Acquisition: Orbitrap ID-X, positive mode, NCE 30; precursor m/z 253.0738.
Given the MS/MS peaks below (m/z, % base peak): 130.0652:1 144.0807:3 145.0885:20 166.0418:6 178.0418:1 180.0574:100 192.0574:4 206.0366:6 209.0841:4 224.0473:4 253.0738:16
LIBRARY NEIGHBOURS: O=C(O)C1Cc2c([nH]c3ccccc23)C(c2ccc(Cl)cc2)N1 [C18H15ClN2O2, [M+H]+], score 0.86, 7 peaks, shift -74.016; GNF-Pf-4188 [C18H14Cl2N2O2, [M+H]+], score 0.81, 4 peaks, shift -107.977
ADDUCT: [M+H]+
CANDIDATE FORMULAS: C12H13ClN2O2 (-0.1 ppm), C11H13N2O3P (+0.6 ppm), C10H9FN4O3 (+2.6 ppm); 11 CHNOPSFCl formulas within 5 ppm
FORMULA: C12H13ClN2O2
FRAGMENTS: 206.0366 C11H9ClNO+; 192.0574 C11H11ClN+; 180.0574 C10H11ClN+; 166.0418 C9H9ClN+; 145.0885 C10H11N+
SMILES: C12(CCNCC1)OC(=O)Nc1ccc(Cl)cc12
